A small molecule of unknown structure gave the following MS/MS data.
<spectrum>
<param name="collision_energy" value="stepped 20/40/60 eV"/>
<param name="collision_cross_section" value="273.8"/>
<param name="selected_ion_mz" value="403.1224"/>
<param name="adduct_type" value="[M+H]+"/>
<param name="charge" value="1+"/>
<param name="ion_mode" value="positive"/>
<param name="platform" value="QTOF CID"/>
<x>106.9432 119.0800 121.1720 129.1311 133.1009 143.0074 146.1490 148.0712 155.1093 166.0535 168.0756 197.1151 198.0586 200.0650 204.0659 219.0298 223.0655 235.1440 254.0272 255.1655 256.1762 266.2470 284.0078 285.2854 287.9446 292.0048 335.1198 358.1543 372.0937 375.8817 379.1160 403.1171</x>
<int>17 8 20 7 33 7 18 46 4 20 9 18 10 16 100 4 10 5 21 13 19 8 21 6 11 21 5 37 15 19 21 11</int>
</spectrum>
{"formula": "C21H20ClFN2O3", "smiles": "O=C1CCOc2ccccc2N1CC(=O)N(Cc1c(F)cccc1Cl)C1CC1"}
